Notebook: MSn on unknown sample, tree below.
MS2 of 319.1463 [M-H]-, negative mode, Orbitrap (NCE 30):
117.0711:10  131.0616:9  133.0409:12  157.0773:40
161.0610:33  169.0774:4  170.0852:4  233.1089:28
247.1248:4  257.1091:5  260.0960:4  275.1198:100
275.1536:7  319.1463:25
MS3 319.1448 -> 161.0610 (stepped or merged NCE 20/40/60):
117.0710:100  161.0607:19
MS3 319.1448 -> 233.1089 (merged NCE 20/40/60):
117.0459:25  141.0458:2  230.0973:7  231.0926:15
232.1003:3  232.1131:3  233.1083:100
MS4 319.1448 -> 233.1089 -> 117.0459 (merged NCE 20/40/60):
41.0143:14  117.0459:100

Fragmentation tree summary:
C20H19N2O2- -(C4H6O2)-> C16H13N2- -(C9H8)-> C7H5N2-
1. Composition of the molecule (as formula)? C20H20N2O2
2. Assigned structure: Cc1ccc(C2Nc3ccccc3NC3=C2C(=O)OC(C)C3)cc1
